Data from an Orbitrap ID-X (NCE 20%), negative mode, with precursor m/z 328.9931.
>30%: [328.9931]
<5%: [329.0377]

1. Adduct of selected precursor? [M-H]-
2. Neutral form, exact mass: 330.0004
3. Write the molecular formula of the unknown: C15H11BrN2O2
4. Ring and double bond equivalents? 11
